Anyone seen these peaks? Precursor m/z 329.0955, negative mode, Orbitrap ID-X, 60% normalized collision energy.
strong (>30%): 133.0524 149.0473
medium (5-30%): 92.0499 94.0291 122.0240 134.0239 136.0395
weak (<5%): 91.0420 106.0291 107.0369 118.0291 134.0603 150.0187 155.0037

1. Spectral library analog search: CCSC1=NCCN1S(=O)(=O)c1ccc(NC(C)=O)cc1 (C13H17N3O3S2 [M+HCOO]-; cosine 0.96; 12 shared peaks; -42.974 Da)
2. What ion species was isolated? [M-H]-
3. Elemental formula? C17H18N2O3S
4. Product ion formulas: 133.0524 C8H7NO-, 92.0499 C6H6N-, 91.0420 C6H5N-
5. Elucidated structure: CC(=O)Nc1ccc(S(=O)(=O)N2CCc3ccccc3C2)cc1
